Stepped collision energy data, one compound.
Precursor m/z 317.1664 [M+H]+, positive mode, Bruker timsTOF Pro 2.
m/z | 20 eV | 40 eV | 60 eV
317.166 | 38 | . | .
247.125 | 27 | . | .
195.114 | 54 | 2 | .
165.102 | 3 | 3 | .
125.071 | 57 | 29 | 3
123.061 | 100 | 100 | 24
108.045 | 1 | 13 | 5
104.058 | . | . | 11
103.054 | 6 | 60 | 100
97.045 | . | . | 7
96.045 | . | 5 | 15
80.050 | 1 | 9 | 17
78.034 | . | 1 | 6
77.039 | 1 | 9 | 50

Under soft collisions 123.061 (C8H8F+) leads; under hard collisions 103.054 (C8H7+) leads.
1. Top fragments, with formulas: 247.125 C14H16FN2O+; 195.114 C10H15N2O2+; 125.071 C6H9N2O+; 123.061 C8H8F+; 108.045 C6H6NO+; 103.054 C8H7+; 96.045 C5H6NO+; 80.050 C5H6N+
2. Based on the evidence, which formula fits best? C18H21FN2O2
3. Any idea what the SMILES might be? CC(NCc1ccnc(OC2CCOC2)c1)c1cccc(F)c1
